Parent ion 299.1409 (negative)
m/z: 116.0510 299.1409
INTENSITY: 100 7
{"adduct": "[M-H]-", "formula": "C17H20N2O3", "precursor_ion": "C17H19N2O3-", "fragments": "116.0510 C8H6N-", "groups": "amide; alcohol; nitrile; benzene ring", "smiles": "N#Cc1cccc(CC(=O)NC2CC(O)C23CCOCC3)c1", "name": "2-(3-cyanophenyl)-N-[(1R,3R)-3-hydroxy-7-oxaspiro[3.5]nonan-1-yl]acetamide", "instrument": "Bruker timsTOF Pro 2", "collision_energy": "20 eV", "ccs": "173.8"}
